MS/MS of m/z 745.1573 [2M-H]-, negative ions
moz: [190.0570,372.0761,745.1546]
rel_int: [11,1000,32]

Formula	C18H16ClN3O4
Fragments	372.0761 C18H15ClN3O4-
Instrument	Bruker timsTOF Pro 2
Collision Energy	20 eV
Ccs	252.2
